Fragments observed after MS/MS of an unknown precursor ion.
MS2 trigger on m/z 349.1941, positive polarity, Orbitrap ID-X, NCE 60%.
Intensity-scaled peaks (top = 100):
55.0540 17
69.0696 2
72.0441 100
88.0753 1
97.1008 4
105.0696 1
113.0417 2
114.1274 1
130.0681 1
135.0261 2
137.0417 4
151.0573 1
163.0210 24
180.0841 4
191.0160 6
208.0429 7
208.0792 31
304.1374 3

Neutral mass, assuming [M+H]+: 349.1941 - 1.0073 = 348.1868 Da.
formula_candidates=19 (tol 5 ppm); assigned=C19H28N2O2S; error=-0.9 ppm; rdbe=7
Explained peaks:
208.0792 C11H14NOS+, loss of C8H15NO
208.0429 C10H10NO2S+, loss of C9H19N
163.0210 C9H7OS+, loss of C10H22N2O
72.0441 C3H6NO+, loss of C16H23NOS
55.0540 C4H7+, loss of C15H22N2O2S
Likely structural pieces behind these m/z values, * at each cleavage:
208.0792 *C1CCc2sc(C(=O)N(C)C)cc2C1
208.0429 *NC(=O)C1CCc2sc(C(*)=O)cc2C1
72.0441 *C(=O)N(C)C
Conclusion: N5-CYCLOHEPTYL-N2,N2-DIMETHYL-4,5,6,7-TETRAHYDRO-1-BENZOTHIOPHENE-2,5-DICARBOXAMIDE, C19H28N2O2S, CN(C)C(=O)c1cc2c(s1)CCC(C(=O)NC1CCCCCC1)C2.
